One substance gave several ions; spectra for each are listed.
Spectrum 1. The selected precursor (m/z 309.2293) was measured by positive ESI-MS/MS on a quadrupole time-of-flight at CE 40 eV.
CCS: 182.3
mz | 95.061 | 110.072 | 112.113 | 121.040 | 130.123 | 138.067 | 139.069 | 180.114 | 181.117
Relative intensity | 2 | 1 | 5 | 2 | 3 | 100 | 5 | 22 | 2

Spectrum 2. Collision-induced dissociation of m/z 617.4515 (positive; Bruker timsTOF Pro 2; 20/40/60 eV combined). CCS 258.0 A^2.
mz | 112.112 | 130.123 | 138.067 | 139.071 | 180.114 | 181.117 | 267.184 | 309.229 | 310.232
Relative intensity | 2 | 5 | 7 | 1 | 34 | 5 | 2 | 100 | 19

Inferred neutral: 308.2220 from 309.2293 as [M+H]+, 308.2221 from 617.4515 as [2M+H]+
{"formula": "C16H28N4O2", "fragments": "from the [M+H]+ precursor, 180.114 C9H14N3O+, 138.067 C6H8N3O+, 130.123 C7H16NO+, 112.113 C7H14N+", "smiles": "Cc1nn(C(C)C)c(C)c1NC(=O)N1CCC(C(C)O)CC1"}
